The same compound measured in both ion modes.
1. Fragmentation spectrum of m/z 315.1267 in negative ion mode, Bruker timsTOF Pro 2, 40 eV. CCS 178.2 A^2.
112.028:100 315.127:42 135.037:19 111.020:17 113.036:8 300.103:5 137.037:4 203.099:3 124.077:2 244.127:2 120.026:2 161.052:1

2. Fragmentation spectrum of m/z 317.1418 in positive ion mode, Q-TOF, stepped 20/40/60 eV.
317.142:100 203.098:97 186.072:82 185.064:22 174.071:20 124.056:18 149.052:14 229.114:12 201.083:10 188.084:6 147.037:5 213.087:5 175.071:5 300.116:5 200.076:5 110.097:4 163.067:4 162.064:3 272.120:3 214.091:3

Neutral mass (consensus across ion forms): 316.1340 from 315.1267 as [M-H]-, 316.1345 from 317.1418 as [M+H]+
Formula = C16H17FN4O2
Fragments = from the [M-H]- precursor, 300.103 C15H13FN4O2-, 135.037 C7H4FN2-, 113.036 C4H5N2O2-, 112.028 C4H4N2O2-, 111.020 C4H3N2O2-
Smiles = CC1(C2CCN(c3cccc(F)c3C#N)CC2)NC(=O)NC1=O
